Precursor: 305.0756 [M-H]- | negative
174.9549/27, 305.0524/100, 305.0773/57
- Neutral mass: 306.0827
- Neutral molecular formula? C18H14N2OS
- Which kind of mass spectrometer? Orbitrap ID-X
- Collision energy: NCE 20%
